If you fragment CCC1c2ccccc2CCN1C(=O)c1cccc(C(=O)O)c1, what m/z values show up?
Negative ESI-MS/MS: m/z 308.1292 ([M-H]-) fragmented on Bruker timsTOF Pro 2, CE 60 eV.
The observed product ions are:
77.0380=17, 115.0563=14, 132.0463=6, 192.0926=10,
232.0763=8, 234.0925=100
Collision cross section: 182.2
